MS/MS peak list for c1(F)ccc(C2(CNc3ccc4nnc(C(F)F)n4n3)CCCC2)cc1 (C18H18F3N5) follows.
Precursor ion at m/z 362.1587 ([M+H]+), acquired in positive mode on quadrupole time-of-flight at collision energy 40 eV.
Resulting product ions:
109.045 24
151.042 5
166.053 19
171.048 68
186.059 100
198.059 4
199.067 13
362.160 54
Ion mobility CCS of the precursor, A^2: 181.9
